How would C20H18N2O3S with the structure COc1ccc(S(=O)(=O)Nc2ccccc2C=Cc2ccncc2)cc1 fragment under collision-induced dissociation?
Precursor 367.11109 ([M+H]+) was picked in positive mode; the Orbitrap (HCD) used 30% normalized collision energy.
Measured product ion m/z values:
79.04160 6 C5H5N+
195.09201 100 C13H11N2+
196.09984 92
367.11195 16 C20H19N2O3S+
